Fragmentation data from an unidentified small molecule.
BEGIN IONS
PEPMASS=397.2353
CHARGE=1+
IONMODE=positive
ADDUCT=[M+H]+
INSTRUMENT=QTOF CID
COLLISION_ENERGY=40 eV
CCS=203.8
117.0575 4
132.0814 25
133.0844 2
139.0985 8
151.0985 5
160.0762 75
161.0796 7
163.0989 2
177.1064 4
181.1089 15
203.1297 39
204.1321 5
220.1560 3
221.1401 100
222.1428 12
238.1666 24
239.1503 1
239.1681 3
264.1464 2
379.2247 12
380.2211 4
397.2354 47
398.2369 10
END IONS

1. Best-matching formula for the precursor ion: C21H29N6O2+
2. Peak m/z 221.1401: C11H17N4O+
3. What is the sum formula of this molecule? C21H28N6O2
4. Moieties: amide; alcohol; aniline nitrogen; pyridine; pyrrolidine; pyrimidine
5. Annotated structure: CN(C)c1cc(N2CC(O)CC2CNC(=O)c2cncc3c2CCCC3)ncn1
